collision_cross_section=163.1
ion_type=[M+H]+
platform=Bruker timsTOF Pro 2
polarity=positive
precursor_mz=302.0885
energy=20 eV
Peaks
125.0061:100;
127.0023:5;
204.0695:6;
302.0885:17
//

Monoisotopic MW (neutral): 301.0806
Formula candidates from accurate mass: C13H19NO3S2 (+2.0 ppm), C9H15F3N3O3P (+3.0 ppm), C9H19NO8S (-6.4 ppm), C10H21Cl2N3OS (+9.9 ppm); 39 CHNOPSFCl formulas within 10 ppm
What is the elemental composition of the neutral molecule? C13H19NO3S2
What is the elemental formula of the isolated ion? C13H20NO3S2+
What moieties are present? amide; sulfone; piperidine; thiophene
Annotated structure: CCS(=O)(=O)C1CCN(C(=O)c2ccc(C)s2)CC1
